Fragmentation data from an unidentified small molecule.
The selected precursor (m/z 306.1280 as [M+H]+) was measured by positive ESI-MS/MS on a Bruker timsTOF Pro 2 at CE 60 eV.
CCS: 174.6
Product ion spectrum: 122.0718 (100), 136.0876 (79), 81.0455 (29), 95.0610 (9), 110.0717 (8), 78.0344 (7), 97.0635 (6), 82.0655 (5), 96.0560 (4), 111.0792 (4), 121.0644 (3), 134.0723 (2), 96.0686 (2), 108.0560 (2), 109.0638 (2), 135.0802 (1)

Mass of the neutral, [M+H]+ basis: 306.1280 - 1.0073 = 305.1207 Da
Mass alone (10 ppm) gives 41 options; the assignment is C15H19N3O2S, error +3.0 ppm, RDBE 8.
Major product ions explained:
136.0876 C7H10N3+, loss of C8H10O2S
122.0718 C6H8N3+, loss of C9H12O2S
110.0717 C5H8N3+, loss of C10H12O2S
96.0560 C4H6N3+, loss of C11H14O2S
81.0455 C4H5N2+, loss of C11H15NO2S
Matched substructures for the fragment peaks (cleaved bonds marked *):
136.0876 *Cc1nnc(C2CC2)n1C
122.0718 *c1nnc(C2CC2)n1C
110.0717 *c1nnc(C2CC2)n1*
96.0560 *Cc1nnc(*)n1C
Our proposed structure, Cc1ccc(S(=O)(=O)Cc2nnc(C3CC3)n2C)cc1C, matches the formula C15H19N3O2S.
